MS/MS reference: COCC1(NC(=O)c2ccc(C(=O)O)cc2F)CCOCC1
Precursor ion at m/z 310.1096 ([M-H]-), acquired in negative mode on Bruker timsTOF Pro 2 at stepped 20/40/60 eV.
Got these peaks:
strong (>30%): 89.0270 [C6H3N-] 117.0225 [C7H3NO-] 266.1204 [C14H17FNO3-] 310.1103 [C15H17FNO5-]
medium (5-30%): 88.0187 [C6H2N-] 246.1145
weak (<5%): 170.0605
CCS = 179.9
